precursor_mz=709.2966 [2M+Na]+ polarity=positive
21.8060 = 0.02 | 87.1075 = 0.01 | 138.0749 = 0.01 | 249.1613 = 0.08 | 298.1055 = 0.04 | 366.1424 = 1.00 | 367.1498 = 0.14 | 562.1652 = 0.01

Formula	C18H21N3O4
Fragments	366.1424 C18H21N3NaO4+, 298.1055 C15H17NNaO4+
Name	8-methoxy-2-[3-(1H-pyrazol-1-yl)butanoyl]-1,2,3,4-tetrahydroisoquinoline-5-carboxylic acid
Smiles	COc1ccc(C(=O)O)c2c1CN(C(=O)CC(C)n1cccn1)CC2
Instrument	Bruker timsTOF Pro 2
Collision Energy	60 eV
Ccs	247.9
